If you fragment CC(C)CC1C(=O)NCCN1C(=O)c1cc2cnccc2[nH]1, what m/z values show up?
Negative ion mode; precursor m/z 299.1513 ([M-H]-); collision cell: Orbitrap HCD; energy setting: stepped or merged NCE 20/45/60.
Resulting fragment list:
- Tall (over 30%): 299.1509
- Medium (5 to 30%): 212.0463 160.0512 142.0407 117.0455 116.0377 41.9981
- Short (up to 5%): 255.1009 184.0512
